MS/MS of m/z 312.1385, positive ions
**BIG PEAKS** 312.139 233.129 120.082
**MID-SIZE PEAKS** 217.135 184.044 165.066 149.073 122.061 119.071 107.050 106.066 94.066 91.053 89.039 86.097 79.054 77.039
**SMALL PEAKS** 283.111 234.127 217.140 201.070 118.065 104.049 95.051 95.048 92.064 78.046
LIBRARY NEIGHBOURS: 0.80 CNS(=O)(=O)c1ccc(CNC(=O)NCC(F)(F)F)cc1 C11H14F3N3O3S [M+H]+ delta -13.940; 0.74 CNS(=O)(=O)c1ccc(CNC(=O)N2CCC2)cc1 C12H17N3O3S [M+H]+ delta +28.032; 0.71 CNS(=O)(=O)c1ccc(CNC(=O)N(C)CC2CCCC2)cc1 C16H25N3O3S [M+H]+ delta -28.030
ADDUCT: [M+H]+
NEUTRAL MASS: 311.1304
CANDIDATE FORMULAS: C14H21N3O3S (+2.8 ppm), C13H26ClNO3S (-3.1 ppm), C10H20F2N5O2P (-3.4 ppm), C8H22N7O2PS (+6.1 ppm), C11H25N3O3S2 (-8.1 ppm); 33 CHNOPSFCl formulas within 10 ppm
FORMULA: C14H21N3O3S
SMILES: CNS(=O)(=O)c1ccc(CNC(=O)NCC2CCC2)cc1
INSTRUMENT: Bruker timsTOF Pro 2
COLLISION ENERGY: stepped 20/40/60 eV
CCS: 176.0
